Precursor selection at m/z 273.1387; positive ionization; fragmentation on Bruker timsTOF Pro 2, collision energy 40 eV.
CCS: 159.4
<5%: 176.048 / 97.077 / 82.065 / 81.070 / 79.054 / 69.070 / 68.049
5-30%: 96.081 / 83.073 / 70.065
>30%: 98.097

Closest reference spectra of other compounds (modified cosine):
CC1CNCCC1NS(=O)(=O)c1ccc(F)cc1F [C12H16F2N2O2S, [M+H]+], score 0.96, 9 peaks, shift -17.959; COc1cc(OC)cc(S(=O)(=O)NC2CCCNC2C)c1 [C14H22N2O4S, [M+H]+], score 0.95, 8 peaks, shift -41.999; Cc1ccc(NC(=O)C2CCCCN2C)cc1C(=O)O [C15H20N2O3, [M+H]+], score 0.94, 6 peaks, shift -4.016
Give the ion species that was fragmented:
[M+H]+
Exact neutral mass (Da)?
272.1307
Which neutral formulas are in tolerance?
C11H17F5N2 (+0.9 ppm), C6H15F3N8O (-2.5 ppm), C11H20N4O2S (+2.7 ppm), C8H19ClF2N6 (-5.0 ppm), C6H21ClN8S (+5.8 ppm); 17 CHNOPSFCl formulas within 10 ppm
Formula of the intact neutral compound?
C11H20N4O2S
Contained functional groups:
secondary amine; sulfonamide; piperidine; pyrazole
Structure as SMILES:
Cc1cnn(C)c1S(=O)(=O)NC1CCCNC1C
